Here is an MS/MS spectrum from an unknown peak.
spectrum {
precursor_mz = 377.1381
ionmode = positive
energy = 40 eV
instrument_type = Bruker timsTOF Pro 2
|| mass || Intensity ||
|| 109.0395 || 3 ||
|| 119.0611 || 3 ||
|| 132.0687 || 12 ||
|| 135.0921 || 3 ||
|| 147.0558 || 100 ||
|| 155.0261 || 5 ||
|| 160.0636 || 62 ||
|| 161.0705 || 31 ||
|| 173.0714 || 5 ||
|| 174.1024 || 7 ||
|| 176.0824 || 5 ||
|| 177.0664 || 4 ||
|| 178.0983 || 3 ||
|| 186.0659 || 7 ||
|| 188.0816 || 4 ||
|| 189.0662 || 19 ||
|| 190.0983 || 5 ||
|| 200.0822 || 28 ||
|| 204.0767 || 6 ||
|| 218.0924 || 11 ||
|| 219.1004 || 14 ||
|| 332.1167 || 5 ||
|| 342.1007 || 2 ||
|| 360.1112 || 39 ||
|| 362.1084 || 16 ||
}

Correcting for [M+H]+, the parent compound comes out at 377.1381 - 1.0073 = 376.1308 Da.
Formula: C18H21ClN4O3, +1.6 ppm, RDBE 10 (one of 129 candidates at 10 ppm).
Assign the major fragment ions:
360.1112 C18H19ClN3O3+, loss of ammonia (H3N)
200.0822 C11H10N3O+, loss of C7H12ClNO2
189.0662 C10H9N2O2+, loss of C8H13ClN2O
161.0705 C9H9N2O+, loss of C9H13ClN2O2
147.0558 C8H7N2O+, loss of C10H15ClN2O2
Note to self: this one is Cc1cc(Cl)ccc1OCC(=O)NCC1CCn2ncc(C(N)=O)c2C1, C18H21ClN4O3.
